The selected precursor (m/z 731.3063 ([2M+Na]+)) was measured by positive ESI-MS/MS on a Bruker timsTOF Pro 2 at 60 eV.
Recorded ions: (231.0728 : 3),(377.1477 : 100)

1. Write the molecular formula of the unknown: C20H22N2O4
